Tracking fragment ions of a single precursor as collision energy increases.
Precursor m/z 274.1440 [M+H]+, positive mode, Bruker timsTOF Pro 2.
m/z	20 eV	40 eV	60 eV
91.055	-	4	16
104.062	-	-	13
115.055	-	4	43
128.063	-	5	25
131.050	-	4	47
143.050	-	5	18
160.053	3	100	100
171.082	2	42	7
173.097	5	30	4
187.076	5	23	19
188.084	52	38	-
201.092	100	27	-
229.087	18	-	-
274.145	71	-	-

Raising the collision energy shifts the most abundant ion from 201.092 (C13H13O2+) to 160.053 (C10H8O2+).
Assign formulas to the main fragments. 229.087 C14H13O3+; 201.092 C13H13O2+; 188.084 C12H12O2+; 187.076 C12H11O2+; 173.097 C12H13O+; 171.082 C12H11O+; 160.053 C10H8O2+; 143.050 C10H7O+. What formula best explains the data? C16H19NO3. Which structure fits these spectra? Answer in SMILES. CN(C)C(=O)COc1ccc2oc3c(c2c1)CCCC3.
